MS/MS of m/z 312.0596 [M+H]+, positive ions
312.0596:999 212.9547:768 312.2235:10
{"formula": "C14H18BrNO2", "precursor_ion": "C14H19BrNO2+", "fragments": "212.9547 C8H6BrO2+", "smiles": "COc1ccc(Br)cc1C(=O)N1CCCCCC1", "name": "azepan-1-yl(5-bromo-2-methoxyphenyl)methanone", "instrument": "Orbitrap ID-X", "collision_energy": "NCE 20"}
